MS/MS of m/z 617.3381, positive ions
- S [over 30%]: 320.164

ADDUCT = [2M+Na]+
FORMULA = C16H24FNO3
FRAGMENTS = 320.164 C16H24FNNaO3+
INSTRUMENT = Bruker timsTOF Pro 2
COLLISION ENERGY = stepped 20/40/60 eV
CCS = 227.3
